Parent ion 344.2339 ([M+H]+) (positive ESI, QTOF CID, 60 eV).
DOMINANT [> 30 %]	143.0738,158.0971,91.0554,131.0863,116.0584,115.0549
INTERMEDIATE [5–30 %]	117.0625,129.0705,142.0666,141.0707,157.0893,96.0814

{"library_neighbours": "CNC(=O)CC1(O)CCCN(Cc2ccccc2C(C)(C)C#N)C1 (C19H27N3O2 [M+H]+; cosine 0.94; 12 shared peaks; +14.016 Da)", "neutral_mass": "343.2260", "formula": "C20H29N3O2", "fragments": "158.0971 C11H12N+; 143.0738 C10H9N+; 142.0666 C10H8N+; 141.0707 C11H9+; 131.0863 C10H11+; 129.0705 C10H9+; 115.0549 C9H7+; 91.0554 C7H7+", "name": "2-(1-{[2-(1-cyano-1-methylethyl)phenyl]methyl}-3-hydroxypiperidin-3-yl)-N,N-dimethylacetamide", "smiles": "CN(C)C(=O)CC1(O)CCCN(Cc2ccccc2C(C)(C)C#N)C1"}
